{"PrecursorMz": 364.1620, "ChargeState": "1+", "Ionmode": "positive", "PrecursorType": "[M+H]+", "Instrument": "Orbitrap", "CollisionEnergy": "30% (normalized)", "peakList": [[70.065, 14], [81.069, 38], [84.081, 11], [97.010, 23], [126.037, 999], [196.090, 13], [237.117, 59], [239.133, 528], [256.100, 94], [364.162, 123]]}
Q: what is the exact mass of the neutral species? 363.1551. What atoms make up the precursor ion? C17H26N5S2+. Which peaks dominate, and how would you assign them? 239.133 C11H19N4S+, 237.117 C11H17N4S+, 126.037 C6H8NS+. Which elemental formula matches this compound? C17H25N5S2. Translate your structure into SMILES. CSc1nc(C)c(C)c(N2CCN(Cc3sc(C)nc3C)CC2)n1.
